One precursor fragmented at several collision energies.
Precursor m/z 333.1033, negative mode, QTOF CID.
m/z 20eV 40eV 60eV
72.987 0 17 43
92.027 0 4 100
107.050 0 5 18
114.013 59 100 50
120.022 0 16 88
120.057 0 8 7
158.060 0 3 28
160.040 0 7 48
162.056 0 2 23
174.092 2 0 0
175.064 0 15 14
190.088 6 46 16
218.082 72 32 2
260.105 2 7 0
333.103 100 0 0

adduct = [M-H]-
fragments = 218.082 C12H12NO3-, 190.088 C11H12NO2-, 162.056 C9H8NO2-, 160.040 C9H6NO2-, 114.013 C3H4N3S-, 107.050 C7H7O-
formula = C15H18N4O3S
smiles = COc1ccc(C(=O)NCCCC(=O)Nc2nnc(C)s2)cc1
